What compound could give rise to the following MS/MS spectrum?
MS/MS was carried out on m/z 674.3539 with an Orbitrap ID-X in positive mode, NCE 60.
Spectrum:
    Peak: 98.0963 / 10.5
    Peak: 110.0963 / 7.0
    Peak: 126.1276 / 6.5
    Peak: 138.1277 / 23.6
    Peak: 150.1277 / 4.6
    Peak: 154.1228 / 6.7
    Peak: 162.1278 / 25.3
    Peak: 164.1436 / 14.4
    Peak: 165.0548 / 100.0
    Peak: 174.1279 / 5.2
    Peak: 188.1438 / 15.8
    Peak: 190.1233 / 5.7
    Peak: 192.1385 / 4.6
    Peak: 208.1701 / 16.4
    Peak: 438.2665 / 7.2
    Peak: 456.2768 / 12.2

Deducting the [M+H]+ adduct from the precursor gives 674.3539 - 1.0073 = 673.3466 Da.
5 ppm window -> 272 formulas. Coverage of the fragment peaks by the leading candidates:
C27H53F2N7O6S2 -0.1 ppm, 100%
C36H51NO11 +0.6 ppm, 100%
C37H55NO6S2 -0.7 ppm, 100%
Tie-break: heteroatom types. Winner C36H51NO11 (+0.6 ppm, RDBE 12); runner-up C37H55NO6S2 needs more element kinds.
Observed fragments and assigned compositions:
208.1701 C13H22NO+, loss of C23H30O10
188.1438 C13H18N+, loss of C23H34O11
165.0548 C9H9O3+, loss of C27H43NO8
162.1278 C11H16N+, loss of C25H36O11
138.1277 C9H16N+, loss of C27H36O11
Give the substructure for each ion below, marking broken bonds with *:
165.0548 *C(=O)c1ccc(OC)c(OC)c1
Detected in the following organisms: Zieria smithii, Zanthoxylum ovalifolium and others
Confirmed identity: veratridine, C36H51NO11, COc1ccc(C(=O)OC2CCC3(C)C4CCC5C6(O)CC(O)C7(O)C(CN8CC(C)CCC8C7(C)O)C6(O)CC53OC24O)cc1OC
